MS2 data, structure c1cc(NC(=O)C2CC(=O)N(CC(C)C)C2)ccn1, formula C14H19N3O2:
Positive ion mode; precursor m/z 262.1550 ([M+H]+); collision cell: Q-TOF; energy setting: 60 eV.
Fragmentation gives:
78.034 8
84.045 3
95.061 100
96.045 18
107.061 3
121.040 5
CCS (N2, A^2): 166.6
